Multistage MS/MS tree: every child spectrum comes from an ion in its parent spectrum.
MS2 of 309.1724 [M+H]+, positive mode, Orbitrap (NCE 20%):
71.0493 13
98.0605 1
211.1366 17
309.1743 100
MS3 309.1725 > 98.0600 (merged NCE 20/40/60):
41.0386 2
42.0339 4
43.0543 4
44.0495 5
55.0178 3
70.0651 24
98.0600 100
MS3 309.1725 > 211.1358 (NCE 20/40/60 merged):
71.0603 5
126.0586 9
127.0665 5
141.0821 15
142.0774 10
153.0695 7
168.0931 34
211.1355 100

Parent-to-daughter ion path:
C15H22FN4O2+ -(C10H14FN3O)-> C5H8NO+
C15H22FN4O2+ -(C5H6O2)-> C10H16FN4+
Give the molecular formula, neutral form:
C15H21FN4O2
Write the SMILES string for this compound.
C1(C(=O)N2CCN(c3ncnc(CC)c3F)CC2)CCCO1
